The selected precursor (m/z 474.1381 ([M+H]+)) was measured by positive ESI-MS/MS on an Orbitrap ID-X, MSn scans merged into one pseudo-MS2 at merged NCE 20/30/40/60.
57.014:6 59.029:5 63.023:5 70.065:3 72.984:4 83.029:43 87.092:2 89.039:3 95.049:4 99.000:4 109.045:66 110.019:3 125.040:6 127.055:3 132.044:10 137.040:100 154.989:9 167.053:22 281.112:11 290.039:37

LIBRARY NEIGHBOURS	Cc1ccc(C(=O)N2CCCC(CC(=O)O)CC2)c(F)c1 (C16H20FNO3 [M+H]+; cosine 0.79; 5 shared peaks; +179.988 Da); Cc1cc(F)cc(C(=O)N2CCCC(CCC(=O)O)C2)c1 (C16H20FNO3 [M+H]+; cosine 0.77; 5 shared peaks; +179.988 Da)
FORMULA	C27H21ClFN3O2
RDBE	18
CLASS	Benzenoids > Benzene and substituted derivatives > Anilides
GROUPS	amide; benzene ring; aryl fluoride; aryl chloride
SMILES	Cc1ccc(F)cc1C(=O)Nc1ccc(C(=O)N2Cc3cccn3Cc3ccccc32)c(Cl)c1
NAME	Lixivaptan
